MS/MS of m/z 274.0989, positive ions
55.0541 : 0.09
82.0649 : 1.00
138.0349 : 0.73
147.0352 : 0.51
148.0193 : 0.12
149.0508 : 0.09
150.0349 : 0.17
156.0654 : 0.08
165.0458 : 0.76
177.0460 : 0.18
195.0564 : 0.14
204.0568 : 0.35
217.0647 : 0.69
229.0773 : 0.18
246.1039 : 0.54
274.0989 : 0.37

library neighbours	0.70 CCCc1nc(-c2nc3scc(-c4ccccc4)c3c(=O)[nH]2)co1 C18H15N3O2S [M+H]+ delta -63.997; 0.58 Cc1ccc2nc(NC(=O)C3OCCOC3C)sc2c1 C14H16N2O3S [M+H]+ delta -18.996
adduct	[M+H]+
formula	C14H12FN3O2
neutral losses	CO (carbon monoxide) to 246.1039
smiles	CCCc1nc(-c2nc3cccc(F)c3c(=O)[nH]2)co1
instrument	Orbitrap ID-X
collision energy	45% (normalized)
